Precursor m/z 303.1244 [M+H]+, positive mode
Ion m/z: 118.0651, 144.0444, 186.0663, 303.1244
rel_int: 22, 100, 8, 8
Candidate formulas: C18H14N4O (+1.2 ppm), C15H15FN4O2 (-2.6 ppm), C16H19N2O2P (-4.3 ppm), C17H19ClN2O (-4.9 ppm); 23 CHNOPSFCl formulas within 5 ppm
What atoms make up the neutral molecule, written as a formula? C18H14N4O
Major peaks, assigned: 186.0663 C10H8N3O+; 144.0444 C9H6NO+; 118.0651 C8H8N+
Best-matching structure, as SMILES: O=C(Nc1cn[nH]c1-c1ccccc1)c1ccc2[nH]ccc2c1
MS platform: Orbitrap ID-X
Which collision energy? NCE 30
